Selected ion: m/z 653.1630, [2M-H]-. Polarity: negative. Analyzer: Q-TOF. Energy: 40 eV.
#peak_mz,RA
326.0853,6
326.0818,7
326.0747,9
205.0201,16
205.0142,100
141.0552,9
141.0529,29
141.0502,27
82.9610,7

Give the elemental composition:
C14H15F2N3O2S
Predicted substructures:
sulfone; benzene ring
Assigned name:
3-cyclopropyl-5-({[4-(difluoromethyl)phenyl]methanesulfonyl}methyl)-1H-1,2,4-triazole
Resolved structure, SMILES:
O=S(=O)(Cc1ccc(C(F)F)cc1)Cc1nc(C2CC2)n[nH]1
